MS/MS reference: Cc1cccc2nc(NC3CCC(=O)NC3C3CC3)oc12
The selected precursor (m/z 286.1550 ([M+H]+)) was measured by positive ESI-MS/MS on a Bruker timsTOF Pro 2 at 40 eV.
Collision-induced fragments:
dominant (over 30%): 149.0713. intermediate (5 to 30%): 187.0879, 77.0385, 91.0541, 107.0492, 93.0702, 269.1280, 241.1331, 175.0508, 110.0966, 161.0735.
